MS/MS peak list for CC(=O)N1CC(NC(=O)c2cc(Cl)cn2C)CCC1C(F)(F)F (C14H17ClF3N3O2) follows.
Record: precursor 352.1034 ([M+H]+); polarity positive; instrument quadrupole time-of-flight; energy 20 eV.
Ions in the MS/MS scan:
• 116.027 → 86
• 142.006 → 1000
• 152.069 → 25
• 195.074 → 38
• 310.094 → 242
• 352.104 → 411
